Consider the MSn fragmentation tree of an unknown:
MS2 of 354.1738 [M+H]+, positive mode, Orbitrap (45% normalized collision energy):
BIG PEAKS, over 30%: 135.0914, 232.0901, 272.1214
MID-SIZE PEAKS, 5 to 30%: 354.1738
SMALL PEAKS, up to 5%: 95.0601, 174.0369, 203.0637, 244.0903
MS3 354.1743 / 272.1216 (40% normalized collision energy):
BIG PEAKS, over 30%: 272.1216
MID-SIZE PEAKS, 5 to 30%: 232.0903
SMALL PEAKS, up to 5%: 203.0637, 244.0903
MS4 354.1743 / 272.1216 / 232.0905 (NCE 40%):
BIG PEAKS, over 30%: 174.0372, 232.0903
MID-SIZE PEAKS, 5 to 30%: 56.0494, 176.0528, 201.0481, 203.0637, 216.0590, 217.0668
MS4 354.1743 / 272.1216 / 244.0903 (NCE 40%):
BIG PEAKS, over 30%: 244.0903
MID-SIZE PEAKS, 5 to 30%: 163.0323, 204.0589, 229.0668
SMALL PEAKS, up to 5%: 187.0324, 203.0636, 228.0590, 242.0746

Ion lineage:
C19H24N5S+, minus C4H6N2 gives C15H18N3S+, minus C3H4 gives C12H14N3S+
C19H24N5S+, minus C4H6N2 gives C15H18N3S+, minus C2H4 gives C13H14N3S+
- Molecular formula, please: C19H23N5S
- Canonical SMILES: Cc1cnn(CC2CN(c3nc(C)nc4sc5c(c34)CCCC5)C2)c1
